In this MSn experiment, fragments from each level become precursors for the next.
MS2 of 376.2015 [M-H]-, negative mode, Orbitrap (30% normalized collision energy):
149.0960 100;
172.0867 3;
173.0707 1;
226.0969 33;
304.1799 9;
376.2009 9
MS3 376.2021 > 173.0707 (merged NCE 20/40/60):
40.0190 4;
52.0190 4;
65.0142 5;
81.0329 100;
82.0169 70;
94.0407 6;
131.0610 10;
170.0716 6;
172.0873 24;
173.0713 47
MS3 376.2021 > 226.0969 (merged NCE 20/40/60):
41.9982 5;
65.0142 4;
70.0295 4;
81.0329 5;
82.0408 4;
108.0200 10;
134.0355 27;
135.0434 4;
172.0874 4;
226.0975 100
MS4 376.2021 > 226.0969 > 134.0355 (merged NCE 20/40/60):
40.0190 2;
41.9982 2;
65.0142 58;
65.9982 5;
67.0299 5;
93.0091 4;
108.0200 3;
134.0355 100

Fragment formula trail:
C23H26N3O2- -(C10H14O)-> C13H12N3O- -(C7H8)-> C6H4N3O-
{"formula": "C23H27N3O2", "smiles": "Cc1ccc(C(C)C)c(OC(C)C(=O)Nc2ccnn2Cc2ccccc2)c1"}
